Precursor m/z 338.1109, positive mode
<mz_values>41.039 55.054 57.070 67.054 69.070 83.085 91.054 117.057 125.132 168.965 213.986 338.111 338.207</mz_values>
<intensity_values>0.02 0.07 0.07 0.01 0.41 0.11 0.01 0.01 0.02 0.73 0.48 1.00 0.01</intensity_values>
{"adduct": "[M+H]+", "formula": "C17H24BrNO", "smiles": "CC1CC(NC(=O)Cc2ccc(Br)cc2)CC(C)(C)C1", "instrument": "Orbitrap ID-X", "collision_energy": "stepped or merged NCE 20/30/45/60"}
